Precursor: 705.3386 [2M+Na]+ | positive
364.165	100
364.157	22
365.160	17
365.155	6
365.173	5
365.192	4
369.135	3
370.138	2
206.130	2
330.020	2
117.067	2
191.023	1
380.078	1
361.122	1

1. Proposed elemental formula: C19H23N3O3
2. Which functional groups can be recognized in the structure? amide, pyridine, piperazine, furan
3. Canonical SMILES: CCc1ccnc(C(=O)N2CCN(C(=O)c3cc(C)oc3C)CC2)c1
4. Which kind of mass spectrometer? Bruker timsTOF Pro 2
5. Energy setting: 60 eV
6. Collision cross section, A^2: 265.4
